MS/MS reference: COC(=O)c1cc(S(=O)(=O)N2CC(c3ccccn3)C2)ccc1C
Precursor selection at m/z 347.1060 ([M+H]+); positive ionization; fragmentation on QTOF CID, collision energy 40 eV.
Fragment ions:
[
> 78.034|6
> 89.039|2
> 91.055|5
> 93.058|5
> 106.065|100
> 117.034|6
> 117.058|2
> 118.066|30
> 119.063|7
> 133.077|8
> 134.037|6
> 134.084|8
> 149.060|45
> 177.066|5
> 213.022|3
]
Collision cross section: 182.7
